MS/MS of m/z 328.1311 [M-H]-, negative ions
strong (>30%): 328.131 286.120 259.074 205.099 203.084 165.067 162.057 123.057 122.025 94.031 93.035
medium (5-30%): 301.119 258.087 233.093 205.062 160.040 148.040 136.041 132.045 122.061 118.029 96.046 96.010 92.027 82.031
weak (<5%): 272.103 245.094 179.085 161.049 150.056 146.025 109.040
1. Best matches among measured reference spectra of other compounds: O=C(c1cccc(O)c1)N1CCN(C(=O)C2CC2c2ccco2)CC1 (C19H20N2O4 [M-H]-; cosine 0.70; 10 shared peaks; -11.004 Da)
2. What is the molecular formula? C17H19N3O4
3. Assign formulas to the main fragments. 205.099 C11H13N2O2-; 203.084 C11H11N2O2-; 165.067 C8H9N2O2-
4. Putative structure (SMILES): Cc1cc(CC(=O)N2CCN(C(=O)c3cccc(O)c3)CC2)no1
5. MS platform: Bruker timsTOF Pro 2
6. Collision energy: stepped 20/40/60 eV
7. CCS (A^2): 178.0
